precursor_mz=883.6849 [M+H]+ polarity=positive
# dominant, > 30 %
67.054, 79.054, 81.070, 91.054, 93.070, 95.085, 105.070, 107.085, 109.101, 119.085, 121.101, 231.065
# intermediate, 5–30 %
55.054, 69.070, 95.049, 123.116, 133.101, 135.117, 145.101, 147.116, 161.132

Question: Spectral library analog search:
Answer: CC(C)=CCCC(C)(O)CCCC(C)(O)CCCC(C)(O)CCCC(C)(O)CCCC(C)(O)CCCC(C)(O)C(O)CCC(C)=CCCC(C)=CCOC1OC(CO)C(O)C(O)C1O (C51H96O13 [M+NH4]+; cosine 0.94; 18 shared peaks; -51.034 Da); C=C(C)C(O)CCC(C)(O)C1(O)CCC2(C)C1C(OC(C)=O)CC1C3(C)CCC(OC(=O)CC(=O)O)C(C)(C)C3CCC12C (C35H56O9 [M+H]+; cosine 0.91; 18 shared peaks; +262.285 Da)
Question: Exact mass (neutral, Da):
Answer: 882.6796
Question: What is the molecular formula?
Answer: C51H94O11
Question: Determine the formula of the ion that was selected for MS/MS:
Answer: C51H95O11+
Question: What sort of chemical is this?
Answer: Polyterpenoids
Question: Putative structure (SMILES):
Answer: CC(C)=CCCC(C)(O)CCCC(C)(O)CCCC(C)(O)CCCC(C)(O)CCCC(C)(O)CCCC(C)=CCCC(C)=CCCC(C)=CCOC1OC(CO)C(O)C(O)C1O
Question: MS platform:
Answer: Orbitrap ID-X
Question: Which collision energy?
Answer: NCE 60%
